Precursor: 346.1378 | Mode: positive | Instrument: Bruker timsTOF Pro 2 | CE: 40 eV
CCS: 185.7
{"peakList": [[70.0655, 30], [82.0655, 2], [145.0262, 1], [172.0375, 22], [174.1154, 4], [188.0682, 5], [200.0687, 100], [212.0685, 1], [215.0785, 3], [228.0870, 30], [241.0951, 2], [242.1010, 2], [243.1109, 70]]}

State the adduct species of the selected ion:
[M+H]+
Proposed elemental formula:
C15H18F3N3O3
Molecular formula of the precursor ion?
C15H19F3N3O3+
Fragment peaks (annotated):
243.1109 C12H14F3N2+, 200.0687 C10H9F3N+, 70.0655 C4H8N+
Predicted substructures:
carboxylic acid; amide; tertiary amine; aniline nitrogen; benzene ring; piperazine; trifluoromethyl
Structure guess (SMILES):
FC(F)(F)c1ccc(N2CCN(CC(=O)NCC(=O)O)CC2)cc1
